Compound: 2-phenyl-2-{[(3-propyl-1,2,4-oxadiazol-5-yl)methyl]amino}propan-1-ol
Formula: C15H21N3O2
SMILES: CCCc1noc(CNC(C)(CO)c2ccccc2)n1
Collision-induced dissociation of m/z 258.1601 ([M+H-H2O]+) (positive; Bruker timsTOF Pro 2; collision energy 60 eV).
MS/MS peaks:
76.031	5
77.039	100
89.039	55
103.042	22
104.049	16
115.042	6
115.055	13
116.050	86
118.065	5
128.050	5
130.065	7
142.053	31
142.066	9
144.080	11
155.061	50
168.068	5
169.077	38
197.072	11
213.103	7
Collision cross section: 163.2
